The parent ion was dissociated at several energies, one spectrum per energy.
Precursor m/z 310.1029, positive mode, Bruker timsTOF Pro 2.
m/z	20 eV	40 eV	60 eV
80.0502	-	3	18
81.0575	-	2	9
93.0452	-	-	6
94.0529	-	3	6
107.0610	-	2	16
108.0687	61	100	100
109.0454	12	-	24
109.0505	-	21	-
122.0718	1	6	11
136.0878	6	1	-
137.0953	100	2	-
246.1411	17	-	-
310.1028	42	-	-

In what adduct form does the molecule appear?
[M+H]+
Fragmentation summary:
122.0718 C6H8N3+; 109.0454 C7H6F+; 108.0687 C6H8N2+
Composition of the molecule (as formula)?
C14H16FN3O2S
What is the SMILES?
CN(C)c1ncccc1NS(=O)(=O)Cc1ccccc1F
